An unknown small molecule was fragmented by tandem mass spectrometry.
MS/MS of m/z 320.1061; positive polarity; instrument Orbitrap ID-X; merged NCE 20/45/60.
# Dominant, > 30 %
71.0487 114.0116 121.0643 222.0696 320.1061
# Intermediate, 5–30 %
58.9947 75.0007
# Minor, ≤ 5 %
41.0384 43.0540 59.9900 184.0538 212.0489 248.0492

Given [M+H]+, one obtains M = 320.1061 - 1.0073 = 319.0988 Da.
Neutral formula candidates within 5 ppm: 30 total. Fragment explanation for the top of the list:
C15H17N3O3S -0.7 ppm, 100%
C7H19ClFN7O2S -1.6 ppm, 99%
C10H18ClN7OS +1.9 ppm, 100%
C9H18N7O2PS +2.5 ppm, 100%
C12H18FN3O4S -4.3 ppm, 99%
Result: C15H17N3O3S (-0.7 ppm, RDBE 9). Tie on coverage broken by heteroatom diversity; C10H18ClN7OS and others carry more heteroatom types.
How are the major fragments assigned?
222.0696 C10H12N3OS+, loss of C5H6O2
121.0643 C8H9O+, loss of C7H9N3O2S; methoxybenzyl
114.0116 C3H4N3S+, loss of C12H14O3
71.0487 C4H7O+, loss of C11H11N3O2S
43.0540 C3H7+, loss of C12H11N3O3S
Substructure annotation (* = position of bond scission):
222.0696 *Nc1nnc(Cc2ccc(OC)cc2)s1
121.0643 *Cc1ccc(OC)cc1
114.0116 *Cc1nnc(N*)s1
71.0487 *C1CCCO1
Record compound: N-[5-(4-methoxybenzyl)-1,3,4-thiadiazol-2-yl]tetrahydro-2-furancarboxamide [C15H17N3O3S] COc1ccc(Cc2nnc(NC(=O)C3CCCO3)s2)cc1
